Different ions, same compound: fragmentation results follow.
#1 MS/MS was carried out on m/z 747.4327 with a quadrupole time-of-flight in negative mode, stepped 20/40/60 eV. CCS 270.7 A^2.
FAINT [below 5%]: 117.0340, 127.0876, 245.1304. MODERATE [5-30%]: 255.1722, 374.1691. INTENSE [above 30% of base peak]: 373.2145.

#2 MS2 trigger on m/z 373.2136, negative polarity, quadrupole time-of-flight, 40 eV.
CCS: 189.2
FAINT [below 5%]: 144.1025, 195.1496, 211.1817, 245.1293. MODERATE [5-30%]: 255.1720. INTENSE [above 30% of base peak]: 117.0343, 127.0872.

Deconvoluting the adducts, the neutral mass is 374.2200 from 747.4327 as [2M-H]-; 374.2209 from 373.2136 as [M-H]-.
Question: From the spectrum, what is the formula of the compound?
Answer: C21H30N2O4
Question: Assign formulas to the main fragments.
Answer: from the [2M-H]- precursor, 373.2145 C21H29N2O4-, 255.1722 C13H23N2O3-, 245.1304 C14H17N2O2-, 127.0876 C6H11N2O-
Question: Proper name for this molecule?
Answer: 3-ethyl-3-{[1-(2-phenylacetyl)piperidin-3-yl]formamido}pentanoic acid
Question: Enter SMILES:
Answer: CCC(CC)(CC(=O)O)NC(=O)C1CCCN(C(=O)Cc2ccccc2)C1
